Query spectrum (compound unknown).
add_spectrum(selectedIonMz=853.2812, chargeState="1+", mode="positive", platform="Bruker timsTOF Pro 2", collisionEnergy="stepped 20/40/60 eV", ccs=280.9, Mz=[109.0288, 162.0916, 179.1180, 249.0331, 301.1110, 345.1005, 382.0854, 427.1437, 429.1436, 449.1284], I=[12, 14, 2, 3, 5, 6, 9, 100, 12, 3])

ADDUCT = [2M+H]+
FORMULA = C21H22N4O4S
SMILES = c1cc(CNC(=O)Cc2csc(NC(=O)c3ccoc3C)n2)ccc1C(=O)N(C)C
